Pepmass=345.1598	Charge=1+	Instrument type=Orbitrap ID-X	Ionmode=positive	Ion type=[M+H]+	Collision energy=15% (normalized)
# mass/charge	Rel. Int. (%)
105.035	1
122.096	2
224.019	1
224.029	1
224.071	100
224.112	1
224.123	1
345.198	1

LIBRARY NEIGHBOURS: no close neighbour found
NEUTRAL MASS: 344.1525
FORMULA: C22H20N2O2
FRAGMENTS: 224.071 C14H10NO2+
SMILES: Cc1cccc(C)c1NC(=O)c1ccccc1NC(=O)c1ccccc1
NAME: 2-benzamido-N-(2,6-dimethylphenyl)benzamide
